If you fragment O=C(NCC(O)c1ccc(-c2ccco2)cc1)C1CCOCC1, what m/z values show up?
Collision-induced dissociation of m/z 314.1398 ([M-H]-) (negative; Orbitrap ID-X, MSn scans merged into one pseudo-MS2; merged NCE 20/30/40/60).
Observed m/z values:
m=314.1396 i=51 "C18H20NO4-"
m=173.0600 i=5 "C11H9O2-"
m=171.0453 i=2 "C11H7O2-"
m=170.0820 i=100 "C8H12NO3-"
m=152.0717 i=3 "C8H10NO2-"
m=140.0717 i=7 "C7H10NO2-"
m=129.0558 i=2 "C6H9O3-"
m=122.0612 i=6 "C7H8NO-"
m=112.0768 i=2 "C6H10NO-"
m=110.0612 i=3 "C6H8NO-"
m=84.0091 i=7 "C3H2NO2-"
m=58.0297 i=4 "C2H4NO-"
m=41.9984 i=16 "CNO-"
